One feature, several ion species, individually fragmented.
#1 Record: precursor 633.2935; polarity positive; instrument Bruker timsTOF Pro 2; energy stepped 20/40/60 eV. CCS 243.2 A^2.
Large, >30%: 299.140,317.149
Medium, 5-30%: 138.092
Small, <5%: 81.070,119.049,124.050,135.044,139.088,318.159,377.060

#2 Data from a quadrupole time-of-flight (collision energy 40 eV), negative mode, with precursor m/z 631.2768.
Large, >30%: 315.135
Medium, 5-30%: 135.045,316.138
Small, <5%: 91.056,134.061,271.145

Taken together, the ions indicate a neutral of 316.1431 from 633.2935 as [2M+H]+; 316.1420 from 631.2768 as [2M-H]-.
Formula	C17H20N2O4
Fragments	from the [2M-H]- precursor, 315.135 C17H19N2O4-, 271.145 C16H19N2O2-, 135.045 C8H7O2-, 91.056 C7H7-
Smiles	CCC(NC(=O)Cc1ccc(C(=O)O)cc1)c1c(C)noc1C
